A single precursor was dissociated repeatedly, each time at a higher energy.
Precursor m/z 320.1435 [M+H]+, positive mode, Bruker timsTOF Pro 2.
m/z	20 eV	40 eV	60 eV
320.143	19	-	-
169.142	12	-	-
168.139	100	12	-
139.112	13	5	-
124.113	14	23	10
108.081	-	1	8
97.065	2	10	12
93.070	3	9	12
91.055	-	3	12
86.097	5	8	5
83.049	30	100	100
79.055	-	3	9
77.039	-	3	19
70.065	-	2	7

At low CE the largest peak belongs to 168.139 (C10H18NO+); by high CE, 83.049 (C5H7O+) is largest.
1. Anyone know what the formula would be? C16H21N3O2S
2. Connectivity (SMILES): O1CCCC2C(NCc3nc(-c4ccsc4)no3)C(C)(C)C12
3. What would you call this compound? 8,8-dimethyl-N-{[3-(thiophen-3-yl)-1,2,4-oxadiazol-5-yl]methyl}-2-oxabicyclo[4.2.0]octan-7-amine
